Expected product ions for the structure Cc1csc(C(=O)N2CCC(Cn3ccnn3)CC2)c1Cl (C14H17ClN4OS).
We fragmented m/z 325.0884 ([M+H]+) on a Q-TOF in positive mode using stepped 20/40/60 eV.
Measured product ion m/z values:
tall [30-100%]: 158.9672
medium [5-30%]: 130.9722	256.0561	325.0894
short [0-5%]: 78.9403	86.9996	94.9955	297.0823
Ion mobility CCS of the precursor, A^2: 171.6
